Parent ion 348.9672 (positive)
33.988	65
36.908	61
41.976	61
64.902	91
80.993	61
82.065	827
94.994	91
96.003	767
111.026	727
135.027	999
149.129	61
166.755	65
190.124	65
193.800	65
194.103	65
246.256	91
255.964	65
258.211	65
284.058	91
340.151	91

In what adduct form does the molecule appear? [M+H]+
Provide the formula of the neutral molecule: C11H13BrN2O2S2
Compute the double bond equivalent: 6
Enter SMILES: Cc1cc(Br)c(S(=O)(=O)NC2(C#N)CC2(C)C)s1
Instrument: Bruker timsTOF Pro 2
CE: 60 eV
Collision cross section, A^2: 167.2
